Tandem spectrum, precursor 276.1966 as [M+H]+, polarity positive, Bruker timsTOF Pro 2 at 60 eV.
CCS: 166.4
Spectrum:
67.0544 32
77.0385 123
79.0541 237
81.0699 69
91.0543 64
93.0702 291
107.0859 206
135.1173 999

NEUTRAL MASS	275.1885
PRECURSOR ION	C17H26NO2+
FORMULA	C17H25NO2
RDBE	6
NAME	N-{7-oxabicyclo[2.2.1]heptan-2-yl}adamantane-1-carboxamide
SMILES	O=C(NC1CC2CCC1O2)C12CC3CC(CC(C3)C1)C2
